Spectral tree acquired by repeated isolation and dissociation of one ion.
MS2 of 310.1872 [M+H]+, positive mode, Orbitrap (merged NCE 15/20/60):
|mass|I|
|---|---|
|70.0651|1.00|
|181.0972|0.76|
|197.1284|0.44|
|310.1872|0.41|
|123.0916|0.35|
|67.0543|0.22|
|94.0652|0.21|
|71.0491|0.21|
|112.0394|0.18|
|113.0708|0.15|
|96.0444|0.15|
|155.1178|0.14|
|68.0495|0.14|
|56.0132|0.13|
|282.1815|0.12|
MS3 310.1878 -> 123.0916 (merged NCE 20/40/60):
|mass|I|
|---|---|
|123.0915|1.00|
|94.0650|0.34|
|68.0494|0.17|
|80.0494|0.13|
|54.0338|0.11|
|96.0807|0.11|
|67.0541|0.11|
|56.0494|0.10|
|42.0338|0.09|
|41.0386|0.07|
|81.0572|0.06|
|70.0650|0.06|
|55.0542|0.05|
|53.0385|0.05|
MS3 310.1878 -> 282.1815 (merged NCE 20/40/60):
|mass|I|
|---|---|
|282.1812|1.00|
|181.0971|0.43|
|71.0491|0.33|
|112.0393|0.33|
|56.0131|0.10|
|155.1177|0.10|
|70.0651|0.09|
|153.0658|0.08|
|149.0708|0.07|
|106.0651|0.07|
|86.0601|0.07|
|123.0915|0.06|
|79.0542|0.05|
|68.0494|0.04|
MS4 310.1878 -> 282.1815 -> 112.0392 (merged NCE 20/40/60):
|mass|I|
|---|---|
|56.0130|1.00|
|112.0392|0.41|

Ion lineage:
C14H24N5O3+ -(C7H13N3O3)-> C7H11N2+
C14H24N5O3+ -(N2)-> C14H24N3O3+ -(C9H18N2O)-> C5H6NO2+
Formula	C14H23N5O3
Smiles	C1CC(NC(=O)N2CCC(n3cc(COC)nn3)C2)CCO1
